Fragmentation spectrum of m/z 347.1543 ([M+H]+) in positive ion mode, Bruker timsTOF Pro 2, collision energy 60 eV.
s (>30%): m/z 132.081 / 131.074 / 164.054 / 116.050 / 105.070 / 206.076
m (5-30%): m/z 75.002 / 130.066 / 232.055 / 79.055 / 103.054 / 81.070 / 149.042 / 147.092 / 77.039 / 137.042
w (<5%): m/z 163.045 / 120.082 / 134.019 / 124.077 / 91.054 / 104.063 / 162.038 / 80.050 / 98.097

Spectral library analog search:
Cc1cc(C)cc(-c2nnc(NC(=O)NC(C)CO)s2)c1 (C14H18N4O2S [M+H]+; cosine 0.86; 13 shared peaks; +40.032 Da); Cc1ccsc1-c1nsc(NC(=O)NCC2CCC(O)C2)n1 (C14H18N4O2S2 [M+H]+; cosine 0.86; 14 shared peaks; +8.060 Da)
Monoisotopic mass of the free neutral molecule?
346.1463
Formulas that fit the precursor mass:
C10H22N10S2 (0.0 ppm), C17H22N4O2S (+2.0 ppm), C10H25ClFN6O2P (+6.1 ppm); 69 CHNOPSFCl formulas within 10 ppm
Composition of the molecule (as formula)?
C17H22N4O2S
Telltale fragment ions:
77.039 = phenyl
List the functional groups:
alcohol, urea, benzene ring
Predicted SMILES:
Cc1cc(C)cc(-c2nnc(NC(=O)NCC3CCC(O)C3)s2)c1
Library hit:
3-[5-(3,5-dimethylphenyl)-1,3,4-thiadiazol-2-yl]-1-[(3-hydroxycyclopentyl)methyl]urea
